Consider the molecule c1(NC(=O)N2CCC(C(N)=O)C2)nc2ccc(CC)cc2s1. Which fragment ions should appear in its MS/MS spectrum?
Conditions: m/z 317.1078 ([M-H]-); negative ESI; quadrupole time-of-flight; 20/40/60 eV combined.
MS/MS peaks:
0-5% at m/z 139.051.
5-30% at m/z 70.031.
30-100% at m/z 113.072 / 177.049 / 317.108.
CCS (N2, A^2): 179.2
